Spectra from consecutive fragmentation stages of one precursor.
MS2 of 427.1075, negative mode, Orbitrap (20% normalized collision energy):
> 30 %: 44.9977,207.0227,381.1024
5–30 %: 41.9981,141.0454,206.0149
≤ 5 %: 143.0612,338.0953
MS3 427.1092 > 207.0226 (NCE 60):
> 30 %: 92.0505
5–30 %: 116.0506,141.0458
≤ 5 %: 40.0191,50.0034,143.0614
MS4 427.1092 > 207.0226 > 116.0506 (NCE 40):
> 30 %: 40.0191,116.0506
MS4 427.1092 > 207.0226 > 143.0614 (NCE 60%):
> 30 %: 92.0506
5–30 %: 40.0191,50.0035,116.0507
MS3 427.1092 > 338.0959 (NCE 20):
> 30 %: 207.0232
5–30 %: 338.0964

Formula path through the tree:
C20H19N4O5S- -(C11H12N2O3)-> C9H7N2O2S- -(CHNO2S)-> C8H6N-
C20H19N4O5S- -(C11H12N2O3)-> C9H7N2O2S- -(O2S)-> C9H7N2-
C20H19N4O5S- -(C2H3NO3)-> C18H16N3O2S-
Adduct	[M+HCOO]-
Formula	C19H18N4O3S
Smiles	NC(=O)C1CCN(S(=O)(=O)c2cnn(-c3ccccc3)c2)c2ccccc21
